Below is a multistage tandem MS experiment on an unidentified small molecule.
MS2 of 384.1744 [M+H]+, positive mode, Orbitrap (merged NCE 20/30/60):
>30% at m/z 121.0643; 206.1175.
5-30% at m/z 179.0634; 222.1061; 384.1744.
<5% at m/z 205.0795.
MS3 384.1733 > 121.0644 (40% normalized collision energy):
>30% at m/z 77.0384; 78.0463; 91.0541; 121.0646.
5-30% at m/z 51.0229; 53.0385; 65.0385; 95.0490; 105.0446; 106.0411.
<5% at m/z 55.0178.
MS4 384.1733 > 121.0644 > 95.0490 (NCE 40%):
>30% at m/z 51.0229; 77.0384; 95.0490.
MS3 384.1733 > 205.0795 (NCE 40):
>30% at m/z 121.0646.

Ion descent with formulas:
C21H26N3O2S+ -(C13H17N3OS)-> C8H9O+ -(C2H2)-> C6H7O+
C21H26N3O2S+ -(C10H13NO2)-> C11H13N2S+
Formula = C21H25N3O2S
Smiles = COc1ccc(CCC(=O)NCCn2nc(C)c(-c3cccs3)c2C)cc1
